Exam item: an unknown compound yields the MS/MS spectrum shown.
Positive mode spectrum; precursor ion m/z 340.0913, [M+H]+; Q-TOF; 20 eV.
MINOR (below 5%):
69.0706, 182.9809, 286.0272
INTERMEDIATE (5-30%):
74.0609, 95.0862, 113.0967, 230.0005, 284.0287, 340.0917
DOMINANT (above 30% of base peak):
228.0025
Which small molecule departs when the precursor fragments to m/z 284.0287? C4H8. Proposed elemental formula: C16H22BrNO2. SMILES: Cc1ccc(CC(=O)NC2CCOC(C)(C)C2)c(Br)c1.
